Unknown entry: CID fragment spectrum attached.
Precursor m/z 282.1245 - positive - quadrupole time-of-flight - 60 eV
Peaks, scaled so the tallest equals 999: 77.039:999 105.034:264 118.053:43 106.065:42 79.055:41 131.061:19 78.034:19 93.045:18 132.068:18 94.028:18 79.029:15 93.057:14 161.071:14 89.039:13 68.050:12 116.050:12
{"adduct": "[M+H]+", "formula": "C16H15N3O2", "smiles": "O=C(Nc1ccc(NC(=O)C2CC2)cn1)c1ccccc1"}
